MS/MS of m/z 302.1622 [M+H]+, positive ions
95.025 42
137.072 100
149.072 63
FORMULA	C15H19N5O2
FRAGMENTS	149.072 C8H9N2O+; 137.072 C7H9N2O+; 95.025 C4H3N2O+
SMILES	O=C(NCc1cc2n(n1)CCCO2)c1cnn(C2CCC2)c1
INSTRUMENT	Bruker timsTOF Pro 2
COLLISION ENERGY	40 eV
CCS	177.6
